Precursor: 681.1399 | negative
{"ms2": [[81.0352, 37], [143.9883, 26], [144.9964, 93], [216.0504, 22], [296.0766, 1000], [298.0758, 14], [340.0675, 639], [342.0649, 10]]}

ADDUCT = [2M-H]-
FORMULA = C15H16FNO5S
FRAGMENTS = 296.0766 C14H15FNO3S-; 144.9964 C5H5O3S-
RDBE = 8
SMILES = Cc1oc(C(=O)O)cc1S(=O)(=O)N(C)C(C)c1ccc(F)cc1
NAME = 4-{[1-(4-fluorophenyl)ethyl](methyl)sulfamoyl}-5-methylfuran-2-carboxylic acid
INSTRUMENT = Bruker timsTOF Pro 2
COLLISION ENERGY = stepped 20/40/60 eV
CCS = 245.7
